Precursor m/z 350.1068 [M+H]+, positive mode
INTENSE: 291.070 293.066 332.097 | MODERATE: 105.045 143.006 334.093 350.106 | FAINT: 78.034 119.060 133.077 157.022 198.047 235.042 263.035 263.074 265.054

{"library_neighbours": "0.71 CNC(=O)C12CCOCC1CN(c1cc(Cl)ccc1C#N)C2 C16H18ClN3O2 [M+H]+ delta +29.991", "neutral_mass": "349.0993", "candidate_formulas": "C17H17ClFN3O2 (+0.5 ppm), C14H21Cl2F4N (+2.3 ppm), C12H17F2N5O3S (-7.1 ppm); 81 CHNOPSFCl formulas within 10 ppm", "formula": "C17H17ClFN3O2", "fragments": "332.097 C17H16ClFN3O+, 291.070 C15H13ClFN2O+, 157.022 C8H7ClF+, 143.006 C7H5ClF+, 105.045 C6H5N2+", "groups": "amide, benzene ring, pyridine, morpholine, aryl fluoride, aryl chloride", "smiles": "CNC(=O)c1cc(N2CCOC(c3ccc(F)c(Cl)c3)C2)ccn1", "instrument": "Bruker timsTOF Pro 2", "collision_energy": "40 eV", "ccs": "180.8"}
